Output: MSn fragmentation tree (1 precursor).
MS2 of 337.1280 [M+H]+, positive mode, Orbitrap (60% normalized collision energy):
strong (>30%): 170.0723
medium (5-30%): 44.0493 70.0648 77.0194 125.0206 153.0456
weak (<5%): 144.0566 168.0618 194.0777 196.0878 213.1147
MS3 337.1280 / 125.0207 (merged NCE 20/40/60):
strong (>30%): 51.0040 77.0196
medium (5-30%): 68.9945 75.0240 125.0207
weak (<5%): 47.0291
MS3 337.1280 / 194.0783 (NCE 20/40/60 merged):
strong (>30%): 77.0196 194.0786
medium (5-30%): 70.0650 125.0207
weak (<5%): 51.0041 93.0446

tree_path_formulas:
C13H17F4N4O2+, minus C9H13FN4O gives C4H4F3O+
C13H17F4N4O2+, minus C5H6FN3O gives C8H11F3NO+
Neutral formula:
C13H16F4N4O2
Identify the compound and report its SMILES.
Cc1nc(N2CCN(C(=O)CCC(F)(F)F)CC2)[nH]c(=O)c1F
